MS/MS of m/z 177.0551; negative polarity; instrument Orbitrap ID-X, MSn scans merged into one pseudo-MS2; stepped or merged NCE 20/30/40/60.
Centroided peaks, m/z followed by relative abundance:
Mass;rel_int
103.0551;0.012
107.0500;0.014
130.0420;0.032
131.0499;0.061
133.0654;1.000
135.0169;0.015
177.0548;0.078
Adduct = [M-H]-
Formula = C10H10O3
Smiles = C(=O)(O)C1Cc2c(C)cccc2O1
